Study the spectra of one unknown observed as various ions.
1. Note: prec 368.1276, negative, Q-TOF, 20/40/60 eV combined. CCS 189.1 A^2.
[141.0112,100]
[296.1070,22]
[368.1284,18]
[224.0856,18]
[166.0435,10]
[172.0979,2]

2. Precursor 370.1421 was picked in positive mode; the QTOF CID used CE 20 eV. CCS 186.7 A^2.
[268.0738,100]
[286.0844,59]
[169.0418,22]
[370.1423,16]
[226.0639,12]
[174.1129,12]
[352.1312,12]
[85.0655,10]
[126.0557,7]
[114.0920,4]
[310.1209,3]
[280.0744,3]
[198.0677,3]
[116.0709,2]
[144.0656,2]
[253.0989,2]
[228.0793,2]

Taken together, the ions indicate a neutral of 369.1349 from 368.1276 as [M-H]-, 369.1348 from 370.1421 as [M+H]+.
1. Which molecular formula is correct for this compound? C18H24ClNO5
2. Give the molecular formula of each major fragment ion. from the [M-H]- precursor, 296.1070 C15H19ClNO3-, 224.0856 C12H15ClNO-, 166.0435 C9H9ClN-, 141.0112 C7H6ClO-
3. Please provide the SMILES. Cc1cc(OC(C)C(=O)N(CCC(=O)O)C2CCOCC2)ccc1Cl
